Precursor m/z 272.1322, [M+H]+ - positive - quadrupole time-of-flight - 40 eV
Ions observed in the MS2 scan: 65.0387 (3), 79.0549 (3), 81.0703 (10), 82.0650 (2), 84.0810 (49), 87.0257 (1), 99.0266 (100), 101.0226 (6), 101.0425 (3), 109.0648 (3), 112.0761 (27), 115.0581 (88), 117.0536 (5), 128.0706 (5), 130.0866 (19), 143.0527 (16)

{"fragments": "115.0581 C6H11S+, 99.0266 C5H7S+, 84.0810 C5H10N+", "formula": "C13H21NO3S", "rdbe": "4", "smiles": "CC1(C(=O)O)CCN(C(=O)CC2CCSCC2)C1"}
